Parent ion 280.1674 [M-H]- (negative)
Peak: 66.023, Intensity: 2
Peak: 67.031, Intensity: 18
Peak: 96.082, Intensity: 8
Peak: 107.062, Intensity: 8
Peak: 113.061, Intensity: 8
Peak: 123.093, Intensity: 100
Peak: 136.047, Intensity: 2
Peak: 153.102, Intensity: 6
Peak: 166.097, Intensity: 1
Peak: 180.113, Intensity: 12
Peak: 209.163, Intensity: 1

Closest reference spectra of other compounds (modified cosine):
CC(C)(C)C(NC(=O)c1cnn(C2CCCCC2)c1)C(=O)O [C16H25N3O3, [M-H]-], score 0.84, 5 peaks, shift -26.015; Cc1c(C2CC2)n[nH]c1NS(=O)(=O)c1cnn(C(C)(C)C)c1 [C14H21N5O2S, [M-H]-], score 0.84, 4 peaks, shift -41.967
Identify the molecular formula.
C14H23N3O3
Which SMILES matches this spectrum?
CCCC(C)(NC(=O)c1cnn(C(C)(C)C)c1)C(=O)O
Name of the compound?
2-[(1-tert-butyl-1H-pyrazol-4-yl)formamido]-2-methylpentanoic acid
Instrument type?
Bruker timsTOF Pro 2
CE:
40 eV
Collision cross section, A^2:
179.6
